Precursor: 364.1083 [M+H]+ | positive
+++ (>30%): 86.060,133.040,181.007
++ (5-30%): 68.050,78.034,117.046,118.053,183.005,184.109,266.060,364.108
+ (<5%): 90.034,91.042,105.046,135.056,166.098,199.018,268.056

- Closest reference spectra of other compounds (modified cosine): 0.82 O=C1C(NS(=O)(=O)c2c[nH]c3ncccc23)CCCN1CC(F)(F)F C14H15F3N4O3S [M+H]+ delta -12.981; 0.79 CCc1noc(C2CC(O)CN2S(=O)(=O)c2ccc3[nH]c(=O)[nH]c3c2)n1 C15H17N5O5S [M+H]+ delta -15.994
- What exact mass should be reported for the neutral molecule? 363.1001
- Formulas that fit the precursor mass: C15H17N5O4S (+2.5 ppm), C14H20Cl2FN5O (-5.2 ppm), C16H18N3O5P (+7.2 ppm); 109 CHNOPSFCl formulas within 10 ppm
- Predicted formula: C15H17N5O4S
- What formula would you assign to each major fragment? 266.060 C11H12N3O3S+; 181.007 C7H5N2O2S+; 133.040 C7H5N2O+; 117.046 C7H5N2+; 86.060 C4H8NO+
- Give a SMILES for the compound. CCc1noc(C2CC(O)CN2S(=O)(=O)c2c[nH]c3ncccc23)n1
- Instrument: Bruker timsTOF Pro 2
- Which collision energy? 20/40/60 eV combined
- CCS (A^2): 181.9
